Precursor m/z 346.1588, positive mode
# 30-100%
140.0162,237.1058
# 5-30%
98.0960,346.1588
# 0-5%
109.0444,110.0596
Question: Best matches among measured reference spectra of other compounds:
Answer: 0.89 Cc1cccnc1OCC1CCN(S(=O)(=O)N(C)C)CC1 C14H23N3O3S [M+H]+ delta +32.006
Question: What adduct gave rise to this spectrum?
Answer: [M+H]+
Question: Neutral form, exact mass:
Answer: 345.1511
Question: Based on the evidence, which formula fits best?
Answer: C18H23N3O2S
Question: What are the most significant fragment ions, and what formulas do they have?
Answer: 237.1058 C12H17N2OS+, 140.0162 C6H6NOS+, 98.0960 C6H12N+
Question: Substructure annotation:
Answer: amide, pyridine, piperidine, thiazole
Question: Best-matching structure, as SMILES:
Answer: Cc1nc(C)c(C(=O)N2CCC(COc3ncccc3C)CC2)s1
Question: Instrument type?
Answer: Orbitrap ID-X
Question: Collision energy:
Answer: NCE 20
